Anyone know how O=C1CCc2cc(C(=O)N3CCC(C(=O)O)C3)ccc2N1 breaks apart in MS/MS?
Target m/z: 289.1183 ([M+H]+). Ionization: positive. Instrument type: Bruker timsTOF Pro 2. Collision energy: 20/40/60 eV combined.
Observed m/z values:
91.055 6 C7H7+
104.050 4 C7H6N+
117.058 6 C8H7N+
118.066 14 C8H8N+
146.061 9 C9H8NO+
174.056 100 C10H8NO2+
289.118 13 C15H17N2O4+
